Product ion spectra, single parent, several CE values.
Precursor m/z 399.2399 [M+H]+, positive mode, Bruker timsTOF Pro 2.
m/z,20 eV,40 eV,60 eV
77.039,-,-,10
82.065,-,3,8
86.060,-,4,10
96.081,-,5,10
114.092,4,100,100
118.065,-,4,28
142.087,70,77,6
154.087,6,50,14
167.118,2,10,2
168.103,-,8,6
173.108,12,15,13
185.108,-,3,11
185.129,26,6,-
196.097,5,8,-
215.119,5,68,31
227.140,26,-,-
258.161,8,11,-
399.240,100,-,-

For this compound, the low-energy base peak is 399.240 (C22H31N4O3+) and the high-energy base peak is 114.092 (C6H12NO+).
{"fragments": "258.161 C15H20N3O+; 227.140 C11H19N2O3+; 215.119 C13H15N2O+; 185.129 C9H17N2O2+; 185.108 C12H13N2+; 173.108 C11H13N2+; 154.087 C8H12NO2+; 142.087 C7H12NO2+", "formula": "C22H30N4O3", "smiles": "CNC(=O)CCCCC(=O)N1CCOCC1c1c(C)nn(-c2ccccc2)c1C", "name": "6-[3-(3,5-dimethyl-1-phenyl-1H-pyrazol-4-yl)morpholin-4-yl]-N-methyl-6-oxohexanamide"}
